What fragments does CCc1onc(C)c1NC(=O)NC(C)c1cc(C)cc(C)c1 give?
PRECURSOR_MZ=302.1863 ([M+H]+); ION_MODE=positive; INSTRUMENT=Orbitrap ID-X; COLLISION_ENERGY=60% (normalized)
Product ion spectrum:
44.0493 5 C2H6N+
58.0649 17
86.0597 17
91.0539 20 C7H7+
93.0695 5 C7H9+
105.0695 65 C8H9+
110.0598 8 C6H8NO+
115.0539 10 C9H7+
117.0695 9 C9H9+
118.0774 10 C9H10+
131.0853 37 C10H11+
133.1009 100 C10H13+
